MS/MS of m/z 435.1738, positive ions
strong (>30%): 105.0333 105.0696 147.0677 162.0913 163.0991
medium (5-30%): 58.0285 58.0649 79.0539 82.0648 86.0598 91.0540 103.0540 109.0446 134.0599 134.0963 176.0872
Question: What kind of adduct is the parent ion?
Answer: [M+H]+
Question: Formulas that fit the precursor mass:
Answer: C14H26ClF3N6O4 (+2.1 ppm), C22H27FN2O4S (-2.4 ppm), C12H22F4N8O5 (+3.7 ppm), C16H34O9S2 (+4.8 ppm); 96 CHNOPSFCl formulas within 5 ppm
Question: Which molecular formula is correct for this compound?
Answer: C22H27FN2O4S
Question: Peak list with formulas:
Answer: 163.0991 C10H13NO+, 162.0913 C10H12NO+, 147.0677 C9H9NO+, 105.0696 C8H9+, 105.0333 C7H5O+
Question: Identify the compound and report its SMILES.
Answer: CCN(C)C(=O)c1cccc(S(=O)(=O)N2CCC(O)(Cc3ccccc3F)CC2)c1
Question: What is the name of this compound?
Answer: N-ethyl-3-({4-[(2-fluorophenyl)methyl]-4-hydroxypiperidin-1-yl}sulfonyl)-N-methylbenzamide
Question: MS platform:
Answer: Orbitrap ID-X
Question: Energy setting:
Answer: NCE 60
